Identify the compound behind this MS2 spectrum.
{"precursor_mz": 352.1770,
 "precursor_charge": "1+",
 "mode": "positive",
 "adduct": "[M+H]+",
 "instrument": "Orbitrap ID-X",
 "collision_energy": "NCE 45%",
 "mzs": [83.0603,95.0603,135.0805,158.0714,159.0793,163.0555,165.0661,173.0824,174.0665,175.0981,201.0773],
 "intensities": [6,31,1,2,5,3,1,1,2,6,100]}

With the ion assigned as [M+H]+, the free molecule has mass 352.1770 - 1.0073 = 351.1697.
Elemental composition C19H21N5O2 (+0.6 ppm, RDBE 12), picked from 21 formulas within 5 ppm.
Assigned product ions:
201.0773 C10H9N4O+, loss of C9H13NO
175.0981 C9H11N4+, loss of C10H11NO2
159.0793 C9H9N3+, loss of C10H13N2O2
83.0603 C4H7N2+, loss of C15H15N3O2
Pieces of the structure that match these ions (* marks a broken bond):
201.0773 *C(=O)NCc1ccc(-n2ccnc2)nc1
175.0981 *NCc1ccc(-n2ccnc2)nc1
159.0793 *Cc1ccc(-n2ccnc2)nc1
Formula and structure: C19H21N5O2; COc1cccc(CCNC(=O)NCc2ccc(-n3ccnc3)nc2)c1
